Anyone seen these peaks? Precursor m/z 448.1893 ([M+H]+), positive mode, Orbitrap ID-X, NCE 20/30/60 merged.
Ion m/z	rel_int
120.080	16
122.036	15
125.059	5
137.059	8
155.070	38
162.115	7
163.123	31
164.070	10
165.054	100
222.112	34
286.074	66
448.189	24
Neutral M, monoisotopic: 447.1828. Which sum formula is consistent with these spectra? C22H29N3O5S. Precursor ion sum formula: C22H30N3O5S+. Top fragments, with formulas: 286.074 C12H16NO5S+; 222.112 C12H16NO3+; 165.054 C9H9O3+. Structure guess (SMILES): COc1cc(OC)cc(C(=O)NCCCS(=O)(=O)N2CCN(c3ccccc3)CC2)c1.
